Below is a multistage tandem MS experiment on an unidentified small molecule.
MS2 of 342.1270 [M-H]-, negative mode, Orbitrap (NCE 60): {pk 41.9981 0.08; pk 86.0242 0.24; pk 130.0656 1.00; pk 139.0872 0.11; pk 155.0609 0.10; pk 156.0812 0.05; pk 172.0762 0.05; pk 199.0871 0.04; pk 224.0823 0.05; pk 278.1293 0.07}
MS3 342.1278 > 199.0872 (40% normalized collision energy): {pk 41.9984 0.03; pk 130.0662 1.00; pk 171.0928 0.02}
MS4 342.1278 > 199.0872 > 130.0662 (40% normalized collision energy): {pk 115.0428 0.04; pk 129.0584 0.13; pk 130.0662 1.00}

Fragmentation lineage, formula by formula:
C18H20N3O2S- -(C6H9NOS)-> C12H11N2O- -(C3H3NO)-> C9H8N-
formula: C18H21N3O2S
smiles: Cc1cccc2cc(C(=O)N3CSCC3C(=O)NCC3CC3)[nH]c12
